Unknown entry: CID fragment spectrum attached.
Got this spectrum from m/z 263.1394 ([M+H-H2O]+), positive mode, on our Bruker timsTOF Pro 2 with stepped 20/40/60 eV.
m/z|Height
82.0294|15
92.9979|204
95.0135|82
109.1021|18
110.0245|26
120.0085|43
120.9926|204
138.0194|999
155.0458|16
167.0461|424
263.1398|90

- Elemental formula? C14H20N2O4
- Enter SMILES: CC1(C)CCCC1(O)CNC(=O)c1cc(C(N)=O)co1
